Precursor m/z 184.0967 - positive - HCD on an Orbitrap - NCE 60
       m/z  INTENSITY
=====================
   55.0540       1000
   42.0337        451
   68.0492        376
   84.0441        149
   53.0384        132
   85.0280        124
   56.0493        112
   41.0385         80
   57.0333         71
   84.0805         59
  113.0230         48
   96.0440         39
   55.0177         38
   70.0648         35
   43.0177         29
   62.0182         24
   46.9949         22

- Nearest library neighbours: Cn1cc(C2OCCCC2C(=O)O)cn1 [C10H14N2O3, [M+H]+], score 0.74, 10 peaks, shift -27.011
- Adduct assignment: [M+H]+
- Chemical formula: C9H13NO3
- What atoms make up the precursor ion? C9H14NO3+
- Major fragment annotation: 68.0492 C4H6N+; 55.0540 C4H7+; 42.0337 C2H4N+
- What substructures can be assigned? carboxylic acid, lactam
- SMILES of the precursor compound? O=C(O)C1CC(=O)N(CC2CC2)C1
